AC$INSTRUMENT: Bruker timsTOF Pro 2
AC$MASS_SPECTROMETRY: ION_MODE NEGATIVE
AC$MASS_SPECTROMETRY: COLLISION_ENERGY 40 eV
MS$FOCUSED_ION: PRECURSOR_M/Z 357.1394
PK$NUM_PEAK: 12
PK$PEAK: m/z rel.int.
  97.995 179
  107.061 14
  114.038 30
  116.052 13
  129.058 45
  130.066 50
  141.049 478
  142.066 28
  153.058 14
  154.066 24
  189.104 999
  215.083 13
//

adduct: [M-H]-
neutral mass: 358.1463
precursor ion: C18H21N4O2S-
fragments: 189.104 C11H13N2O-; 141.049 C6H9N2S-; 130.066 C9H8N-; 129.058 C9H7N-; 97.995 C3H2N2S-
formula: C18H22N4O2S
rdbe: 10
groups: alcohol; urea; benzene ring; indole; thiazole
smiles: CCCc1cnc(NC(=O)NC(CO)Cc2c[nH]c3ccccc23)s1
